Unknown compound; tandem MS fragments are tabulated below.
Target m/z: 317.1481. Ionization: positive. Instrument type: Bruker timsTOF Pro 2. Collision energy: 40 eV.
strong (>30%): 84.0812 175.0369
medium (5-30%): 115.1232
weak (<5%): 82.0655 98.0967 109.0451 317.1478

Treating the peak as [M+H]+ leaves a neutral of 317.1481 - 1.0073 = 316.1408 Da.
Mass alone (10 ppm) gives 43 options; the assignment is C15H19F3N2O2, error +3.0 ppm, RDBE 6.
Fragments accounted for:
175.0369 C8H6F3O+, loss of C7H14N2O
115.1232 C6H15N2+, loss of C9H5F3O2
84.0812 C5H10N+, loss of C10H10F3NO2
Give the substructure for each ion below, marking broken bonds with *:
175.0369 *Cc1ccc(OC(F)(F)F)cc1
115.1232 *N1CCC(CNC)C1
Identified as CNCC1CCN(C(=O)Cc2ccc(OC(F)(F)F)cc2)C1 (molecular formula C15H19F3N2O2).
